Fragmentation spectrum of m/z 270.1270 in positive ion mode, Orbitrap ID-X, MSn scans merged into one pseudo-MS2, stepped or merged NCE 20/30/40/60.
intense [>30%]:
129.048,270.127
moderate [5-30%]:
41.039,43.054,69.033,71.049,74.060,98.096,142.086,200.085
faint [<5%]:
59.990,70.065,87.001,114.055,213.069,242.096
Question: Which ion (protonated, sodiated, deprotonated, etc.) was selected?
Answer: [M+H]+
Question: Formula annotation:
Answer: C12H19N3O2S
Question: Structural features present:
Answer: amide
Question: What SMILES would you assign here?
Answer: CCN(C(=O)c1nnc(C(C)C)s1)C1CCOC1
